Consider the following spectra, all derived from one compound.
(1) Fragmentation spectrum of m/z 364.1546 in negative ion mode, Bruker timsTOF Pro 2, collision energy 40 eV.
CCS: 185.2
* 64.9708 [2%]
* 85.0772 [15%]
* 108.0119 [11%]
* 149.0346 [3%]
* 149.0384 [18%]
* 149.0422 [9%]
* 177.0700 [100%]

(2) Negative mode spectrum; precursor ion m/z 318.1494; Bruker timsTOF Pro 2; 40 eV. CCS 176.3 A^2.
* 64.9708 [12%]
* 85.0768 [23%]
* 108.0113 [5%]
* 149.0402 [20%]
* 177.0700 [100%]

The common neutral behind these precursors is 319.1564 from 364.1546 as [M+HCOO]-; 319.1567 from 318.1494 as [M-H]-.
Question: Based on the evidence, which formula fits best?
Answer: C13H25N3O4S
Question: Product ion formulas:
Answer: from the [M-H]- precursor, 177.0700 C6H13N2O2S-, 108.0113 C2H6NO2S-, 85.0768 C4H9N2-, 64.9708 HO2S-
Question: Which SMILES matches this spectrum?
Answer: CCS(=O)(=O)N1CCN(C(=O)NC2CCCOCC2)CC1
